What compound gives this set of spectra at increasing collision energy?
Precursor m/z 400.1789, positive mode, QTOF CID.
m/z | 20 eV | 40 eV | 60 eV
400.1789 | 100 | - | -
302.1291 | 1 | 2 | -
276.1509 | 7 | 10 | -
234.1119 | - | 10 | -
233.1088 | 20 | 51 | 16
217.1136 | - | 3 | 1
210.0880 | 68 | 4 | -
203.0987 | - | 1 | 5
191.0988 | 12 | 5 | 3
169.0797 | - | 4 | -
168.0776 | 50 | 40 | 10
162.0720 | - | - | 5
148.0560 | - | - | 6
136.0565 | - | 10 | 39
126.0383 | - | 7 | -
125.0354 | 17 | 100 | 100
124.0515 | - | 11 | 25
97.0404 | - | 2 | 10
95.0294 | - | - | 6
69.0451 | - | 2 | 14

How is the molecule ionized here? [M+H]+. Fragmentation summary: 233.1088 C13H14FN2O+, 210.0880 C9H12N3O3+, 191.0988 C11H12FN2+, 69.0451 C3H5N2+. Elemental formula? C20H22FN5O3. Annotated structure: Cc1nn(-c2ccccc2F)c(C)c1C1COCCN1C(=O)c1cn(C)c(=O)[nH]1.
